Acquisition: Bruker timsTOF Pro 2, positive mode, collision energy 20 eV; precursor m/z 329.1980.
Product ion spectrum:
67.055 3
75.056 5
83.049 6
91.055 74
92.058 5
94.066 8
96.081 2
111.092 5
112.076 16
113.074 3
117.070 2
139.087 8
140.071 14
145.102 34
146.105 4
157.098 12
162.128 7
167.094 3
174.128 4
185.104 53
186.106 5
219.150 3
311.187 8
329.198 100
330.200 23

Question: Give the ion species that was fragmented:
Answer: [M+H]+
Question: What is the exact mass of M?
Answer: 328.1899
Question: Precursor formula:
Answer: C18H25N4O2+
Question: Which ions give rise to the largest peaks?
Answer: 185.104 C7H13N4O2+, 145.102 C11H13+, 91.055 C7H7+
Question: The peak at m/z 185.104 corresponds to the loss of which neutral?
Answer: C11H12
Question: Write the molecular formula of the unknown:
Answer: C18H24N4O2
Question: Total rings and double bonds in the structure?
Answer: 9
Question: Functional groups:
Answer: amide, alcohol, benzene ring
Question: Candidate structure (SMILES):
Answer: CC(O)Cc1cn(CC(=O)NC(Cc2ccccc2)C2CC2)nn1
Question: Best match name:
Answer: N-(1-cyclopropyl-2-phenylethyl)-2-[4-(2-hydroxypropyl)-1H-1,2,3-triazol-1-yl]acetamide
